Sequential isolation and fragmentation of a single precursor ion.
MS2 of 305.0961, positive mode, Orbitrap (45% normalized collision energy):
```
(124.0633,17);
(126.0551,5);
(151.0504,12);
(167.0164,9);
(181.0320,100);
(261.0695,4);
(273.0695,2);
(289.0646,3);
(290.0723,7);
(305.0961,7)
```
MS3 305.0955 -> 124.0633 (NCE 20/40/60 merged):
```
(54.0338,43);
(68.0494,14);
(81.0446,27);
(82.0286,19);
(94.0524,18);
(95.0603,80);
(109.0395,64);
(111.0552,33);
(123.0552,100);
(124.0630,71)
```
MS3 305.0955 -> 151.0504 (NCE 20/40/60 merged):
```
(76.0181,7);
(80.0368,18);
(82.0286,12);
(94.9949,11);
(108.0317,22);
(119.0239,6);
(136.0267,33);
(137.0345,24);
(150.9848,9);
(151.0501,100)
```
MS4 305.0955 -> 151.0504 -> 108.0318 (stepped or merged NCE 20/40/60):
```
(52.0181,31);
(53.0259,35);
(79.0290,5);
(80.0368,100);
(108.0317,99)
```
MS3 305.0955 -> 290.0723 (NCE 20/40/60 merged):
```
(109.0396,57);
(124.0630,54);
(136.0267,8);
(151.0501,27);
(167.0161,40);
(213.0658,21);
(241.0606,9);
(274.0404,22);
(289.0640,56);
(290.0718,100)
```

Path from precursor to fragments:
C15H17N2O3S+ -(C9H9O2S)-> C6H8N2O+
C15H17N2O3S+ -(C8H10OS)-> C7H7N2O2+ -(C2H3O)-> C5H4N2O+
C15H17N2O3S+ -(CH3)-> C14H14N2O3S+
Ion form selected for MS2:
[M+H]+
What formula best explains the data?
C15H16N2O3S
Please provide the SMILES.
COc1ccc(NC(=O)c2ccc(SC)cc2OC)cn1
Name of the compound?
2-methoxy-N-(6-methoxy-3-pyridinyl)-4-(methylsulfanyl)benzamide
